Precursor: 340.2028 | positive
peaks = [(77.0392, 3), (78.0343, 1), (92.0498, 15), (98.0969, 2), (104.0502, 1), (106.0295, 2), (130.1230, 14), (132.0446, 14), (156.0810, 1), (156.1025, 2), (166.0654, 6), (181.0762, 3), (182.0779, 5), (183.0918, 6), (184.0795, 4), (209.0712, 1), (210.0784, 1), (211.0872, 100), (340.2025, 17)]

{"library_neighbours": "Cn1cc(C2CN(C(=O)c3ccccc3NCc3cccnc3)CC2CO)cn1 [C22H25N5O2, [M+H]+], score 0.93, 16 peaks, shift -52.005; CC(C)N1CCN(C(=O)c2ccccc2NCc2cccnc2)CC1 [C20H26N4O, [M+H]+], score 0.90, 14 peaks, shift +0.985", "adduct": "[M+H]+", "formula": "C20H25N3O2", "precursor_ion": "C20H26N3O2+", "smiles": "COCC1CCCN(C(=O)c2ccccc2NCc2cccnc2)C1", "instrument": "Bruker timsTOF Pro 2", "collision_energy": "stepped 20/40/60 eV", "ccs": "177.4"}
